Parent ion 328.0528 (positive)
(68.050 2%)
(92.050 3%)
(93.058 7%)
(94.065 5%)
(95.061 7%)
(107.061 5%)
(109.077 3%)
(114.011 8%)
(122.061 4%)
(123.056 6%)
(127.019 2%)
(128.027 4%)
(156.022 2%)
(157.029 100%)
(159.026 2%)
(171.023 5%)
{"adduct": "[M+H]+", "candidate_formulas": "C13H14ClN3O3S (+3.3 ppm), C14H15ClNO4P (+8.6 ppm), C14H9N5O3S (+8.9 ppm); 92 CHNOPSFCl formulas within 10 ppm", "formula": "C13H14ClN3O3S", "fragments": "114.011 C5H5ClN+; 95.061 C5H7N2+; 93.058 C6H7N+", "smiles": "n12c(S(=O)(=O)Nc3ccc(Cl)c(OC)c3)cnc1CCC2", "instrument": "Bruker timsTOF Pro 2", "collision_energy": "40 eV", "ccs": "175.0"}
